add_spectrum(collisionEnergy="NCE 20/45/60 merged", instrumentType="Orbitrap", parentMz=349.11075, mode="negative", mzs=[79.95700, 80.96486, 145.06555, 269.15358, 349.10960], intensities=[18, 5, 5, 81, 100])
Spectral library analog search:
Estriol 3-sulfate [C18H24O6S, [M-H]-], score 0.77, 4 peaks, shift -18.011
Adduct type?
[M-H]-
Formula:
C18H22O5S
Deduce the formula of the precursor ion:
C18H21O5S-
Precursor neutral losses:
O3S (sulfur trioxide) to 269.15358
What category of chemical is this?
Steroids and steroid derivatives / Sulfated steroids
Compound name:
Estrone sulfate
SMILES:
CC12CCC3c4ccc(OS(=O)(=O)O)cc4CCC3C1CCC2=O
